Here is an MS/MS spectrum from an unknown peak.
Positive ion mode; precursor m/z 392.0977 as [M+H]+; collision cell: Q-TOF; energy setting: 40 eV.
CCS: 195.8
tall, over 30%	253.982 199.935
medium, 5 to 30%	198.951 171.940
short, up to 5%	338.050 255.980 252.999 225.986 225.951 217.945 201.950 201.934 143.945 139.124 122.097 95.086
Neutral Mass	391.0895
Precursor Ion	C18H23BrN3O2+
Fragments	253.982 C10H9BrNO2+; 199.935 C6H3BrNO2+; 198.951 C6H4BrN2O+
Formula	C18H22BrN3O2
Rdbe	9
Smiles	N#CC1CCC(CNC(=O)c2cc(Br)cnc2OCC2CC2)CC1
